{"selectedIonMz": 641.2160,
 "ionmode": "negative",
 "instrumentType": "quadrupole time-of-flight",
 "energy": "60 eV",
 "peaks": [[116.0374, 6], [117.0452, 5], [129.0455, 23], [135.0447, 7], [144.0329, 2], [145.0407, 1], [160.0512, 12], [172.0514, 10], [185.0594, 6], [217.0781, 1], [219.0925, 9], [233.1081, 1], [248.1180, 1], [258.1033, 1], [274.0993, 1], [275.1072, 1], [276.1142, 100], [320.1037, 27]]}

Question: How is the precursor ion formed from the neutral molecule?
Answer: [2M-H]-
Question: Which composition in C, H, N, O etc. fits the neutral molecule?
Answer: C18H15N3O3
Question: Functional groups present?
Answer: carboxylic acid; amide; benzene ring
Question: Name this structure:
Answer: 4-{2-[(quinoxalin-6-yl)formamido]ethyl}benzoic acid
Question: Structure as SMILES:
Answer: O=C(O)c1ccc(CCNC(=O)c2ccc3nccnc3c2)cc1
